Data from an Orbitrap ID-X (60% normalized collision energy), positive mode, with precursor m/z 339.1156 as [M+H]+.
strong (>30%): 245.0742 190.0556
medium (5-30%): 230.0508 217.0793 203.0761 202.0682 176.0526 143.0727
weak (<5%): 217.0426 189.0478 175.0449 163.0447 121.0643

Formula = C19H18N2O2S
Smiles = Cc1nc(-c2ccc(NC(=O)C(C)Oc3ccccc3)cc2)cs1
Name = N-[4-(2-methyl-1,3-thiazol-4-yl)phenyl]-2-phenoxypropanamide
